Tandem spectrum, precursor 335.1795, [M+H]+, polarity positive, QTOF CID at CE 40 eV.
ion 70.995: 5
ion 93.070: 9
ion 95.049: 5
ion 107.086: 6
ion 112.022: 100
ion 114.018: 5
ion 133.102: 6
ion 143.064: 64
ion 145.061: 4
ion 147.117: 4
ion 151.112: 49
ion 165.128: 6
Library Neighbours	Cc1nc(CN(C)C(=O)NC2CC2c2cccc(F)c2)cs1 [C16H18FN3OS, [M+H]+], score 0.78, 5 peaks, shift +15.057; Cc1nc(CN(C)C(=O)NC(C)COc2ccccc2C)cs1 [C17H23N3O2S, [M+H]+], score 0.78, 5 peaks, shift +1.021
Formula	C18H26N2O2S
Smiles	C1C2CC3CC(O)(C2)CC1(CC(=O)N(C)Cc1csc(C)n1)C3
